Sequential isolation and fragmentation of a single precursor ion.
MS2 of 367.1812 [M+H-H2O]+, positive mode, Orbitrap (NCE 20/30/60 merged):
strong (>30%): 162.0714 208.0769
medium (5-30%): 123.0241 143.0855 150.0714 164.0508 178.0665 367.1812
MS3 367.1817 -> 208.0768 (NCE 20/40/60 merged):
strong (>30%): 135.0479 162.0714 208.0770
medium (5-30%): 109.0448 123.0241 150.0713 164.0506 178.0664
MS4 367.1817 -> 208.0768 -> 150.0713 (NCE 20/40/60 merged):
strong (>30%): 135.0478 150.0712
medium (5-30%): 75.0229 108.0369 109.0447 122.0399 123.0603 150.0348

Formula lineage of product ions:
C22H24FN2O2+ -(C11H13N)-> C11H11FNO2+ -(C2H2O2)-> C9H9FN+
Suggest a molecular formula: C22H25FN2O3. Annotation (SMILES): O=C(NCC1(C(O)c2ccccc2)CC1)c1cc(F)ccc1N1CCOCC1.
